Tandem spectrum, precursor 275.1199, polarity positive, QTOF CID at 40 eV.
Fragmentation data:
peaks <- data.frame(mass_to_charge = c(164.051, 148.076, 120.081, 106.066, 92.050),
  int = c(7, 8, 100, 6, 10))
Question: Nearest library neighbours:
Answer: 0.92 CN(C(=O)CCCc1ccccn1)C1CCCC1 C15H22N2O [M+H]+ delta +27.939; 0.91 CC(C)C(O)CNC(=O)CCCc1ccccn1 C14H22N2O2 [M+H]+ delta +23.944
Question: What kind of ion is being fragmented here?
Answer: [M+H]+
Question: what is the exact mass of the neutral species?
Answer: 274.1118
Question: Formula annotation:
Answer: C15H15FN2O2
Question: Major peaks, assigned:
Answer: 164.051 C9H7FNO+; 148.076 C9H10NO+; 120.081 C8H10N+
Question: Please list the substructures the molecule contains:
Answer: amide; phenol; benzene ring; pyridine; aryl fluoride
Question: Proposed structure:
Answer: O=C(CCCc1ccccn1)Nc1cc(F)ccc1O
